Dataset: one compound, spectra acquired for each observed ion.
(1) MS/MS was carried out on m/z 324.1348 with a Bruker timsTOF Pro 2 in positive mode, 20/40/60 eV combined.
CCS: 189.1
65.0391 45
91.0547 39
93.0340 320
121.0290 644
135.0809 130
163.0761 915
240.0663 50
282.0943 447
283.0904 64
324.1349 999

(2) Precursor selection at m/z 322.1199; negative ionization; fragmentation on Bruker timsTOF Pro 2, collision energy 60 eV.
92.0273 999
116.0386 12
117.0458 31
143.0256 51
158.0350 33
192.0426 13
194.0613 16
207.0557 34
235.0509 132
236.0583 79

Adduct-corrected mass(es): 323.1275 from 324.1348 as [M+H]+, 323.1272 from 322.1199 as [M-H]-.
formula	C18H17N3O3
fragments	from the [M+H]+ precursor, 93.0340 C6H5O+; 91.0547 C7H7+; 65.0391 C5H5+
smiles	CCCOc1cccc(C(=O)Nc2ccc(-c3nnco3)cc2)c1
